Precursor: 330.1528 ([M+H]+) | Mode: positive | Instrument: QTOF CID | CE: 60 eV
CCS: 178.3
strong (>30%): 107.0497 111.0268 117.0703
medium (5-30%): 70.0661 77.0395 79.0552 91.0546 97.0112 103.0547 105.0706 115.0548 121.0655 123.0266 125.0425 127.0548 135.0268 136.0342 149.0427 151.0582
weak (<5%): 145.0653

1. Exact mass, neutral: 329.1449
2. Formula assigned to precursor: C19H24NO2S+
3. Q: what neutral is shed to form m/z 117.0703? C10H15NO2S
4. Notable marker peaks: 107.0497 = hydroxybenzyl, 91.0546 = benzyl/tropylium, 77.0395 = phenyl, 70.0661 = pyrrolinium (proline/pyrrolidine immonium)
5. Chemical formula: C19H23NO2S
6. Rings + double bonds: 9
7. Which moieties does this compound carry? amide; phenol; benzene ring; pyrrolidine; thiophene
8. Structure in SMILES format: c1cc(O)ccc1CCCC(=O)N1CCCC1c1ccc(C)s1
